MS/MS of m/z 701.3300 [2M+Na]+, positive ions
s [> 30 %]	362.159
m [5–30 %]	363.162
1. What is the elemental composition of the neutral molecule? C18H21N5O2
2. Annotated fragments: 362.159 C18H21N5NaO2+
3. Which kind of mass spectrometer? Bruker timsTOF Pro 2
4. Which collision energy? 20/40/60 eV combined
5. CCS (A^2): 272.7
